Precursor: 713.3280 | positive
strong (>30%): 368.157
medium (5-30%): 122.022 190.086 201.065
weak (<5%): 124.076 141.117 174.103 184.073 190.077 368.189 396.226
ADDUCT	[2M+Na]+
FORMULA	C18H23N3O4
SMILES	COc1ccc(-c2noc(CCC(=O)NC3CCCC3)n2)cc1OC
NAME	N-cyclopentyl-3-[3-(3,4-dimethoxyphenyl)-1,2,4-oxadiazol-5-yl]propanamide
INSTRUMENT	Bruker timsTOF Pro 2
COLLISION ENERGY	60 eV
CCS	259.1
